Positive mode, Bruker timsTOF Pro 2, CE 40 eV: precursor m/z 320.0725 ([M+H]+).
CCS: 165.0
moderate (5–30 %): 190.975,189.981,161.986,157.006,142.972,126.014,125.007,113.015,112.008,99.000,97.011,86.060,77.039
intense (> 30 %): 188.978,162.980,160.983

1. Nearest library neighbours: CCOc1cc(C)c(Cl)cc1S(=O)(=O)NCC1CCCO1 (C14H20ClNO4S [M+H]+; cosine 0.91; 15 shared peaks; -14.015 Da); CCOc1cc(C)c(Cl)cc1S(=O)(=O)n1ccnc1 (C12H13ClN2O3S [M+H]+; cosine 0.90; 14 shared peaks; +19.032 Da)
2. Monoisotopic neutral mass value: 319.0645
3. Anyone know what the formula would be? C13H18ClNO4S
4. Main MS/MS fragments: 188.978 C7H6ClO2S+, 160.983 C6H6ClOS+, 142.972 C6H4ClS+, 113.015 C6H6Cl+, 86.060 C4H8NO+, 77.039 C6H5+
5. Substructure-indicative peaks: 77.039 = phenyl
6. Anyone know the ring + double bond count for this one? 5
7. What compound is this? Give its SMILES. CCOc1cc(C)c(Cl)cc1S(=O)(=O)N1CCOCC1
